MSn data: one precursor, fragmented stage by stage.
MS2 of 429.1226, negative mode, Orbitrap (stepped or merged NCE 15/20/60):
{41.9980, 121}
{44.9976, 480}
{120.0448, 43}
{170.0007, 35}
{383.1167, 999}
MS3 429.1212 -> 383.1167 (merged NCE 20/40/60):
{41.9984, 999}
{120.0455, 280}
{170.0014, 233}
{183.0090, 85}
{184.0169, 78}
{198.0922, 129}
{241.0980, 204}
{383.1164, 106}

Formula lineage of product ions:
C22H22ClN2O5- -(CH2O2)-> C21H20ClN2O3-
1. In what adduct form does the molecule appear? [M+HCOO]-
2. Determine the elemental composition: C21H21ClN2O3
3. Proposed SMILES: COc1cc(Cl)ccc1C(=O)N1CC2CC(NC(=O)c3ccccc3)C1C2
